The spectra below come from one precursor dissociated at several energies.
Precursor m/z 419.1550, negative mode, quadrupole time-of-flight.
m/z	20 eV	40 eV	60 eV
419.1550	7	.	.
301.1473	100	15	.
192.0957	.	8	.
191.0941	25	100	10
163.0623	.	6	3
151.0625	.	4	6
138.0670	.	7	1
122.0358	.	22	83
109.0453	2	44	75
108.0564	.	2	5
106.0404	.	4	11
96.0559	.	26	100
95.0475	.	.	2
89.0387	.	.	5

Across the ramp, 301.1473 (C16H18FN4O-) is the base peak at the low end and 96.0559 (C4H6N3-) at the high end.
Adduct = [M-H]-
Fragments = 301.1473 C16H18FN4O-, 191.0941 C9H11N4O-, 122.0358 C5H4N3O-, 109.0453 C7H6F-, 106.0404 C5H4N3-, 96.0559 C4H6N3-
Formula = C20H25FN4O3S
Smiles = Cc1cc(NC(=O)CN(Cc2cccc(F)c2)C2CC2)n(C2CCS(=O)(=O)C2)n1
